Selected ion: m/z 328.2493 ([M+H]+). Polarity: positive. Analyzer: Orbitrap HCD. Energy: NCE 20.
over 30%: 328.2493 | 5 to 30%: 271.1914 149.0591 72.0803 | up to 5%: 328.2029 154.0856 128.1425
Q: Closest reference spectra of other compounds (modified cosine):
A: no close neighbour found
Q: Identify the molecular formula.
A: C19H29N5
Q: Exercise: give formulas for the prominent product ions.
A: 271.1914 C16H23N4+; 72.0803 C4H10N+
Q: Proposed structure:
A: Cc1c(C)n(C2CCCC2)c2ncnc(N3CCCN(C)CC3)c12
